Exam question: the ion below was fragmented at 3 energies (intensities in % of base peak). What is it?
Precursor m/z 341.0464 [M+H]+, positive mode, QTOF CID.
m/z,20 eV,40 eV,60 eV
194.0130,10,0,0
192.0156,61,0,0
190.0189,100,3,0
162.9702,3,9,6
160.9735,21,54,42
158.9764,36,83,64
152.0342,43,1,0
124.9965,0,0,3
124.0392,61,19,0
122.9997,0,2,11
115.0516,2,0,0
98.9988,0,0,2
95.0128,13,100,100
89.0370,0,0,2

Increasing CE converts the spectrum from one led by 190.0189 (C8H10Cl2N+) to one led by 95.0128 (C5H3O2+).
Give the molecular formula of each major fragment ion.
190.0189 C8H10Cl2N+, 158.9764 C7H5Cl2+, 152.0342 C7H6NO3+, 124.0392 C6H6NO2+, 122.9997 C7H4Cl+, 95.0128 C5H3O2+
Top-ranked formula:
C15H14Cl2N2O3
Inferred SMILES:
CN(Cc1ccc(Cl)cc1Cl)C(=O)CNC(=O)c1ccco1
Identify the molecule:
N-[(2,4-dichlorophenyl)methyl]-2-[(furan-2-yl)formamido]-N-methylacetamide
